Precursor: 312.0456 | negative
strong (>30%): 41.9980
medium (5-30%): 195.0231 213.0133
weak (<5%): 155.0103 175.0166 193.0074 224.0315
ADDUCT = [M-H]-
FORMULA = C12H9F6NO2
FRAGMENTS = 213.0133 C8H3F6-; 195.0231 C8H4F5-; 41.9980 CNO-
DIAGNOSTIC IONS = 41.9980 = cyanate
SMILES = c1(C(F)(F)F)cc(C2OC(=O)NC2C)cc(C(F)(F)F)c1
INSTRUMENT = Orbitrap ID-X
COLLISION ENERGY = NCE 60
